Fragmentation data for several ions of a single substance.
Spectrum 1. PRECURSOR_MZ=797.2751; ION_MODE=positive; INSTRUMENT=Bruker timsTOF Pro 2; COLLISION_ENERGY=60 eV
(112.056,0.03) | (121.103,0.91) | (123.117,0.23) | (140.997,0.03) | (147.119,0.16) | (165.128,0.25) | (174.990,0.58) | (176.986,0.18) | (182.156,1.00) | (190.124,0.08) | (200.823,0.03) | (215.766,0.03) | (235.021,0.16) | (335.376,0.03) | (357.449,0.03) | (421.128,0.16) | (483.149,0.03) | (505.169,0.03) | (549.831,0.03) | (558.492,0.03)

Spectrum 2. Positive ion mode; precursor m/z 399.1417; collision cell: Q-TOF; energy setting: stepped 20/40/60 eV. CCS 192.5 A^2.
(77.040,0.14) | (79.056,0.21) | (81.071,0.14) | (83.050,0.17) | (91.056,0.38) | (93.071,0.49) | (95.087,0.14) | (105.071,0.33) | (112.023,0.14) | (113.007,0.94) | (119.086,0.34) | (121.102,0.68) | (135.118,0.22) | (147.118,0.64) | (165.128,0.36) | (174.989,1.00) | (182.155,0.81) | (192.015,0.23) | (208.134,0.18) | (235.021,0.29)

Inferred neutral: 398.1339 from 797.2751 as [2M+H]+; 398.1344 from 399.1417 as [M+H]+
- What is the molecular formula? C18H26N2O4S2
- Formula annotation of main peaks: from the [M+H]+ precursor, 182.155 C11H20NO+; 174.989 C6H7O2S2+; 147.118 C11H15+; 121.102 C9H13+; 93.071 C7H9+
- Enter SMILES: c1(S(C)(=O)=O)ccc(CNC(=O)N2CC3(CCC3)C2C2CCOCC2)s1
